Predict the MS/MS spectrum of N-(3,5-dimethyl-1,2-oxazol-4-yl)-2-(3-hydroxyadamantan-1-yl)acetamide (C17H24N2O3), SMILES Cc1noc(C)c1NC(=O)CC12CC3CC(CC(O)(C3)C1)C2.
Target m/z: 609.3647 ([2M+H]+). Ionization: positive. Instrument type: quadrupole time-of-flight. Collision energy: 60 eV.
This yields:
m/z, Relative intensity
151.1120, 100
113.0713, 63
77.0394, 21
133.1007, 18
93.0719, 15
287.1748, 14
134.1031, 10
193.1221, 10
